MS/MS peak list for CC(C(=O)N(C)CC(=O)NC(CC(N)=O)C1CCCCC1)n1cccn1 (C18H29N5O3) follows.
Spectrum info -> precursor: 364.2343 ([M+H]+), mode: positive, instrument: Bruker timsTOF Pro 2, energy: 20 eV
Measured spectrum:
166.0984: 61 | 171.1499: 11 | 193.1091: 12 | 194.0932: 100 | 211.1192: 8 |
296.1971: 13 | 347.2081: 50 | 364.2348: 43
CCS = 189.3
